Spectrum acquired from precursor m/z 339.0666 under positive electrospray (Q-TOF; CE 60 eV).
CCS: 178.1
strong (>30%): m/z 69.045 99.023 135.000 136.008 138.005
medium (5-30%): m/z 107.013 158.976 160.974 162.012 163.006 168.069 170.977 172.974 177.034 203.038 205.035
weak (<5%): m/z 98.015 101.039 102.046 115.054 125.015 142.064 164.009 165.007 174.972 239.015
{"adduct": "[M+H]+", "formula": "C16H16Cl2N2O2", "smiles": "O(C(=O)CCC=C)C(Cn1ccnc1)c1ccc(Cl)cc1Cl"}
